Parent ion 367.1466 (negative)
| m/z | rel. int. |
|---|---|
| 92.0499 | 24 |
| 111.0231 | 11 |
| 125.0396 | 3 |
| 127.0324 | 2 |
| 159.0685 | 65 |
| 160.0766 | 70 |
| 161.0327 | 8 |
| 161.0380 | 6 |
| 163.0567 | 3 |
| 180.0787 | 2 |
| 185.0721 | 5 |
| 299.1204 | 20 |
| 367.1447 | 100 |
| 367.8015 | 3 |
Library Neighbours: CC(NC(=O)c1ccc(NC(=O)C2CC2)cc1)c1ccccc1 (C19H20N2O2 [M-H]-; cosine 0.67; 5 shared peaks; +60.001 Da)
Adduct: [M-H]-
Neutral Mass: 368.1536
Formula: C21H21FN2O3
Fragments: 160.0766 C10H10NO-; 159.0685 C10H9NO-; 92.0499 C6H6N-
Groups: amide; benzene ring; aryl fluoride
Smiles: O=C(NC1CCCOc2c(F)cccc21)c1ccc(NC(=O)C2CC2)cc1
Instrument: Bruker timsTOF Pro 2
Collision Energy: 40 eV
Ccs: 214.8
